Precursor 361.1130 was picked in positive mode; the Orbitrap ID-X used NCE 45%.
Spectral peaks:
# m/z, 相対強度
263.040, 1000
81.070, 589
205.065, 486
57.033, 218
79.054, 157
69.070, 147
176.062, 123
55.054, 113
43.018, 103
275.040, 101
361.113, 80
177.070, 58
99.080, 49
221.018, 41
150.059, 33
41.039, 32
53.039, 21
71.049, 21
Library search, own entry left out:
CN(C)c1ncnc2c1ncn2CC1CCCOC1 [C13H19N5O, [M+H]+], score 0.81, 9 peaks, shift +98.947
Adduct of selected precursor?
[M+H]+
Candidate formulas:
C17H17FN4O2S (+0.3 ppm), C10H21ClN4O8 (+2.6 ppm), C16H21FO6S (+4.0 ppm); 54 CHNOPSFCl formulas within 5 ppm
Candidate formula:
C17H17FN4O2S
Structural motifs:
thioether, benzene ring, aryl fluoride
Write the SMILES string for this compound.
O=c1c2nnc(SCC3CCCOC3)n2ccn1-c1ccc(F)cc1
